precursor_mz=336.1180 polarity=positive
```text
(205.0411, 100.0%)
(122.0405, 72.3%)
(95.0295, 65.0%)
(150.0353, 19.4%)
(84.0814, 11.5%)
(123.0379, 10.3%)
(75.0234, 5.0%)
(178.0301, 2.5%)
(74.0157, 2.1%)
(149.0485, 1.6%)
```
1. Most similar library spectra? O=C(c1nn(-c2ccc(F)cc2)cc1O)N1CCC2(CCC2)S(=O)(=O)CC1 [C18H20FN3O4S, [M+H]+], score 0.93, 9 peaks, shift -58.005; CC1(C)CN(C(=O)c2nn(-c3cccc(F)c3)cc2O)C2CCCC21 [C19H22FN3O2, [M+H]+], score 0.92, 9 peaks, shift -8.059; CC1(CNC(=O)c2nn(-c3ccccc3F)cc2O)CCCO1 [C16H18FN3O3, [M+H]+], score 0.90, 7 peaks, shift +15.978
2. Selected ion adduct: [M+H]+
3. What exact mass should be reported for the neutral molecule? 335.1104
4. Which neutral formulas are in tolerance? C18H22ClNOS (-1.0 ppm), C16H18FN3O2S (+1.0 ppm), C9H21ClF2N5O2P (+5.3 ppm), C10H18ClF4N5O (-8.6 ppm); 68 CHNOPSFCl formulas within 10 ppm
5. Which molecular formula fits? C16H18FN3O2S
6. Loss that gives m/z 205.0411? C6H13NS
7. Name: 1-(3-fluorophenyl)-3-{2-[(methylsulfanyl)methyl]pyrrolidine-1-carbonyl}-1H-pyrazol-4-ol
8. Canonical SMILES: CSCC1CCCN1C(=O)c1nn(-c2cccc(F)c2)cc1O
9. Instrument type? Bruker timsTOF Pro 2
10. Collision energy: 60 eV
11. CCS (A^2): 178.4
